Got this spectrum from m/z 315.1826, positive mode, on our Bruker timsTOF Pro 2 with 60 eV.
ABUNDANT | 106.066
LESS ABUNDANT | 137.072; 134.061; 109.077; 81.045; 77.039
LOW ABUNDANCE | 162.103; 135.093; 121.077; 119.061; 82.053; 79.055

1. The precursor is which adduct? [M+H]+
2. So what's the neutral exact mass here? 314.1743
3. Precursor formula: C17H23N4O2+
4. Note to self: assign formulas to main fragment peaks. 109.077 C6H9N2+; 106.066 C7H8N+; 81.045 C4H5N2+
5. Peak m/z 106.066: C7H8N+
6. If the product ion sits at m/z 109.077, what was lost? C11H14N2O2
7. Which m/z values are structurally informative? 77.039 = phenyl
8. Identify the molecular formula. C17H22N4O2
9. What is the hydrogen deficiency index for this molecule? 9
10. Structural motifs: amide; secondary amine; benzene ring; imidazole
11. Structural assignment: CCn1ccnc1C1OCCC1NCc1ccc(C(N)=O)cc1
